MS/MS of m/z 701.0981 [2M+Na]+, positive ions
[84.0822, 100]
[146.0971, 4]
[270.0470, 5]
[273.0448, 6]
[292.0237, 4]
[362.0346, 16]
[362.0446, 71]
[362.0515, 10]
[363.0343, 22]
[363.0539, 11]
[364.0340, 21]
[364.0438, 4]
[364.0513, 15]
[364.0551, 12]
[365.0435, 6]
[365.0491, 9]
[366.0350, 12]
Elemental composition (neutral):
C15H15Cl2N3O2
Which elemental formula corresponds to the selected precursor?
C30H30Cl4N6NaO4+
Key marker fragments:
84.0822 = tetrahydropyridinium (piperidine type)
Can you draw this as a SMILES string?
O=C(Cc1cccc(Cl)c1Cl)N1CCCCC1c1ncon1
What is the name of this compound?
2-(2,3-dichlorophenyl)-1-[2-(1,2,4-oxadiazol-3-yl)piperidin-1-yl]ethan-1-one
Which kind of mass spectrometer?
Bruker timsTOF Pro 2
Collision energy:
60 eV
Collision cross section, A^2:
233.2
